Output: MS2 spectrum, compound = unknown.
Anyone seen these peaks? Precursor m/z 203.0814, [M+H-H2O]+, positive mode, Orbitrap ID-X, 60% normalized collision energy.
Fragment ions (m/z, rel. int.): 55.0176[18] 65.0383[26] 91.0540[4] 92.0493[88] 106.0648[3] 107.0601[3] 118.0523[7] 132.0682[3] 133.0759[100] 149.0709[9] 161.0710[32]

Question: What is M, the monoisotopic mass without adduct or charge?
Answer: 220.0848
Question: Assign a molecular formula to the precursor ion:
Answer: C11H11N2O2+
Question: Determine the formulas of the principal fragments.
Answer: 161.0710 C9H9N2O+; 149.0709 C8H9N2O+; 133.0759 C8H9N2+; 118.0523 C7H6N2+; 55.0176 C3H3O+
Question: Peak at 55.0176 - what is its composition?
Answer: C3H3O+
Question: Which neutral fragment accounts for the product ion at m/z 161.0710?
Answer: C2H2O
Question: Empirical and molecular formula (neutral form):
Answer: C11H12N2O3
Question: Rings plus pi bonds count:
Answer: 7
Question: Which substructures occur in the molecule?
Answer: carboxylic acid, benzene ring, imidazole
Question: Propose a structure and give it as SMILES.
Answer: Cn1c(=O)n(CCC(=O)O)c2ccccc21
